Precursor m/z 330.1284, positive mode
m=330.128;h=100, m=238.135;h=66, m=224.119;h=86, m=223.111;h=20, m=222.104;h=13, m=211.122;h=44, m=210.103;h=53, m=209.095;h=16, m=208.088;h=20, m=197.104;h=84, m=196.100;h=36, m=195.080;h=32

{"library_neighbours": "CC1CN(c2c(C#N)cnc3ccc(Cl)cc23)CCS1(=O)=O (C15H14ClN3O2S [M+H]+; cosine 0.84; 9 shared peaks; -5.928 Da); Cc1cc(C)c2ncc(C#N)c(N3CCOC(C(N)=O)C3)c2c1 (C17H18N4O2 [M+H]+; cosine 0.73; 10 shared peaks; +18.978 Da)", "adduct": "[M+H]+", "formula": "C17H19N3O2S", "precursor_ion": "C17H20N3O2S+", "fragments": "238.135 C15H16N3+; 224.119 C14H14N3+; 211.122 C14H15N2+; 210.103 C13H12N3+; 196.100 C13H12N2+", "smiles": "Cc1cc(C)c2ncc(C#N)c(N3CCS(=O)(=O)C(C)C3)c2c1", "instrument": "Bruker timsTOF Pro 2", "collision_energy": "40 eV"}
